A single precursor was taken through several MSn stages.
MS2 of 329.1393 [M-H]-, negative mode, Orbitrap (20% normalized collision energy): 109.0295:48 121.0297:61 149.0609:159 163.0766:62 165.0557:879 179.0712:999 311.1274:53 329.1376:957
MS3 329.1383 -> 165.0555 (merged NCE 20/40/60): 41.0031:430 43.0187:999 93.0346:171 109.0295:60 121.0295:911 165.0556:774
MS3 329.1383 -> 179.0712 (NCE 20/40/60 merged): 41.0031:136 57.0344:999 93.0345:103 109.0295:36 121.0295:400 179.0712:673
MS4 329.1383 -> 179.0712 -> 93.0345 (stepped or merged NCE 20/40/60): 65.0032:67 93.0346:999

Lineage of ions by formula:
C19H21O5- -(C10H12O2)-> C9H9O3-
C19H21O5- -(C9H10O2)-> C10H11O3- -(C4H6O2)-> C6H5O-
Formula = C19H22O5
Np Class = Shikimates and Phenylpropanoids; Diarylheptanoids
Smiles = O=C(CCc1ccc(O)cc1)CC(O)CCc1ccc(O)c(O)c1
Name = (5S)-7-(3,4-dihydroxyphenyl)-5-hydroxy-1-(4-hydroxyphenyl)heptan-3-one
Reported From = Curcuma kwangsiensis, Alnus japonica
